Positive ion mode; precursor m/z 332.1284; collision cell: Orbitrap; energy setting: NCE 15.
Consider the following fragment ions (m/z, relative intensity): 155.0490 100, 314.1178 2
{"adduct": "[M+H]+", "candidate_formulas": "C12H19FN5O3P (+0.5 ppm), C10H22FN3O6S (-0.6 ppm), C21H17NO3 (+0.8 ppm), C11H23F2N3O2S2 (+3.5 ppm), C11H18FN7O2S (-4.7 ppm); 30 CHNOPSFCl formulas within 5 ppm", "formula": "C21H17NO3", "fragments": "155.0490 C11H7O+", "smiles": "CN1C(=O)C(O)(CC(=O)c2cccc3ccccc23)c2ccccc21"}
